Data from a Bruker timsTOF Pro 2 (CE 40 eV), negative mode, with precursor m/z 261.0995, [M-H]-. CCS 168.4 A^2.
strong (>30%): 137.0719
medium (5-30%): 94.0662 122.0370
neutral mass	262.1066
precursor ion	C12H13N4O3-
fragments	137.0719 C7H9N2O-; 122.0370 C5H4N3O-; 94.0662 C6H8N-
formula	C12H14N4O3
rdbe	8
groups	carboxylic acid, amide, pyrazole
smiles	Cc1ccc(C(=O)Nc2ccn(CC(=O)O)n2)n1C
name	2-[3-(1,5-dimethyl-1H-pyrrole-2-amido)-1H-pyrazol-1-yl]acetic acid
